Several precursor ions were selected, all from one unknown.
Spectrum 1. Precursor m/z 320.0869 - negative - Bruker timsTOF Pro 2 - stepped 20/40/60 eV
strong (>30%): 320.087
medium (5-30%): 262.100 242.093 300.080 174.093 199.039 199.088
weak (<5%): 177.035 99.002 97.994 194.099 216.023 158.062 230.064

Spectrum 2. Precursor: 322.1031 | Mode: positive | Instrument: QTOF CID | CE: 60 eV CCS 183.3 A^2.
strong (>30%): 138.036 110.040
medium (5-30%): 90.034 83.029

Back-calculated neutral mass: 321.0942 from 320.0869 as [M-H]-, 321.0958 from 322.1031 as [M+H]+.
- From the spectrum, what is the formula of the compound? C15H16FN3O2S
- Main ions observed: from the [M+H]+ precursor, 138.036 C7H5FNO+; 110.040 C6H5FN+; 90.034 C6H4N+
- 2D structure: C(C)(C)CC(=O)Nc1ccc(C(=O)Nc2nccs2)cc1F
